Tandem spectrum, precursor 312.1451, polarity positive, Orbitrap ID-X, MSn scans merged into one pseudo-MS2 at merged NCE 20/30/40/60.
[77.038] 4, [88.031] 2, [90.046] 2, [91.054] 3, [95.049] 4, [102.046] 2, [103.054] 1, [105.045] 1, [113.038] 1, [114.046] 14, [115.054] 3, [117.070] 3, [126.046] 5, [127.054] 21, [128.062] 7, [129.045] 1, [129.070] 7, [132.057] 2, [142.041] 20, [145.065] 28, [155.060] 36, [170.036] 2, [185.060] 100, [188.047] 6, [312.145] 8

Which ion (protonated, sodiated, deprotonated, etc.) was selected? [M+H]+
Which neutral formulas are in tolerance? C16H17N5O2 (-1.3 ppm), C8H19ClFN9O (-2.2 ppm), C15H21NO6 (+3.0 ppm), C10H23Cl2N7 (-4.4 ppm); 14 CHNOPSFCl formulas within 5 ppm
Suggest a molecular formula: C16H17N5O2
What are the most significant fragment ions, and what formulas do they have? 185.060 C12H9O2+; 145.065 C10H9O+; 127.054 C10H7+
Interpret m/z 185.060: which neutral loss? C4H9N5
Groups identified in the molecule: amide, methoxy, benzene ring
Output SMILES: CCCn1nnc(NC(=O)c2cc3ccccc3cc2OC)n1
